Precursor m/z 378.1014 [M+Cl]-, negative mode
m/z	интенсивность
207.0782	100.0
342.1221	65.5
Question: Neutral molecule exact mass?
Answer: 343.1321
Question: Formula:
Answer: C21H17N3O2
Question: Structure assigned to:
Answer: 3-(1H-benzimidazol-2-yl)-N-(1,3-benzodioxol-5-ylmethyl)aniline
Question: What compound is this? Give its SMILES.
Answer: c1cc(NCc2ccc3c(c2)OCO3)cc(-c2nc3ccccc3[nH]2)c1
Question: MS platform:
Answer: Orbitrap ID-X
Question: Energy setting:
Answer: NCE 15/20/60 merged
